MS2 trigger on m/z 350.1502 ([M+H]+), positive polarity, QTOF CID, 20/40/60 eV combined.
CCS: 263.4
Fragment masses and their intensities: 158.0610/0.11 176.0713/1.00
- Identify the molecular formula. C20H19N3O3
- Top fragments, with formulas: 176.0713 C10H10NO2+, 158.0610 C10H8NO+
- Proper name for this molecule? 6-(1-{[(5-phenyl-1,3-oxazol-2-yl)methyl]amino}ethyl)-3,4-dihydro-2H-1,4-benzoxazin-3-one
- Deduced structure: C(NC(C)c1ccc2c(c1)NC(=O)CO2)c1ncc(-c2ccccc2)o1
